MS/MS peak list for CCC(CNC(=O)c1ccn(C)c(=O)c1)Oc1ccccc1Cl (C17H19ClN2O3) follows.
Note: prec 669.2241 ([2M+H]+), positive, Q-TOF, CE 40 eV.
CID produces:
| MZ | height | assignment |
| --- | --- | --- |
| 136.0395 | 0.04 | C7H6NO2+ |
| 153.0657 | 0.02 | C7H9N2O2+ |
| 207.1134 | 0.17 | C11H15N2O2+ |
| 335.1162 | 1.00 | C17H20ClN2O3+ |
